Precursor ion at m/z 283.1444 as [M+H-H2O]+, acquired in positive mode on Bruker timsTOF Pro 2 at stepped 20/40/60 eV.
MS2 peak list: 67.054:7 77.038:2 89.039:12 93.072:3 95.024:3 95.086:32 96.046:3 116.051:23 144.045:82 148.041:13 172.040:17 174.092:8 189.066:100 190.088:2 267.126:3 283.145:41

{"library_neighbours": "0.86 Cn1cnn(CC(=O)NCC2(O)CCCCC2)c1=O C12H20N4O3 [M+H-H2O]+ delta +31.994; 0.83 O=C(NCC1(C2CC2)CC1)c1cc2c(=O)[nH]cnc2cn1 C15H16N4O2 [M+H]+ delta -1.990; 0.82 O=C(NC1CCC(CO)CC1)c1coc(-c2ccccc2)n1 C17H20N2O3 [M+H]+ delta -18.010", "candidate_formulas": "C9H22ClFN6O2 (0.0 ppm), C17H20N2O3 (+1.0 ppm), C17H20F4 (-8.1 ppm); 33 CHNOPSFCl formulas within 10 ppm", "formula": "C17H20N2O3", "fragments": "267.126 C17H17NO2+; 189.066 C10H9N2O2+; 172.040 C10H6NO2+; 144.045 C9H6NO+; 116.051 C8H6N+; 95.086 C7H11+; 93.072 C7H9+; 67.054 C5H7+", "name": "N-[(1-hydroxycyclohexyl)methyl]-4-oxo-1,4-dihydroquinoline-2-carboxamide", "smiles": "O=C(NCC1(O)CCCCC1)c1cc(=O)c2ccccc2[nH]1"}
